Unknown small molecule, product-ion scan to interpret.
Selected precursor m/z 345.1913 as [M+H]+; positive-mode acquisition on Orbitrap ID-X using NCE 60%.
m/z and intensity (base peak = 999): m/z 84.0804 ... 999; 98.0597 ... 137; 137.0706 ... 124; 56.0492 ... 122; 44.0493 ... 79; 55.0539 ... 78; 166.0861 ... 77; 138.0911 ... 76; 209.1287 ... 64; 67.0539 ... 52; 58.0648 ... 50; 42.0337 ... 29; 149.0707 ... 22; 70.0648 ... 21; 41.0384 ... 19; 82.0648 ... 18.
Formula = C18H24N4O3
Smiles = CN1CC(C(=O)N2CCC(COc3ccc(C4CC4)nn3)C2)CC1=O
